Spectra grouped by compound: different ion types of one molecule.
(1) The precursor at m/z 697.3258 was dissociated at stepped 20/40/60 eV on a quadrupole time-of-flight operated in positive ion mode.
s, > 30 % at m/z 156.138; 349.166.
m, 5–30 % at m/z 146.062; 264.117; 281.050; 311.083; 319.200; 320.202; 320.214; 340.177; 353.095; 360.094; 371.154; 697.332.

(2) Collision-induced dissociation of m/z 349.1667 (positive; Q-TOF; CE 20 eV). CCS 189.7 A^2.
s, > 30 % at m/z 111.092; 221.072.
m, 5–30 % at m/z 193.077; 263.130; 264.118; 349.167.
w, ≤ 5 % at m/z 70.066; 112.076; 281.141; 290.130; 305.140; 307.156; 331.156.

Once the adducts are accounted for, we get 348.1593 from 697.3258 as [2M+H]+, 348.1594 from 349.1667 as [M+H]+.
What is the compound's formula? C20H20N4O2
Can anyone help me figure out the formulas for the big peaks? from the [2M+H]+ precursor, 349.166 C20H21N4O2+
Inferred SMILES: CC1CC(=O)NCCN1C(=O)c1cccc(Nc2ccc(C#N)cc2)c1
Identify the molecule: 4-{[3-(7-methyl-5-oxo-1,4-diazepane-1-carbonyl)phenyl]amino}benzonitrile
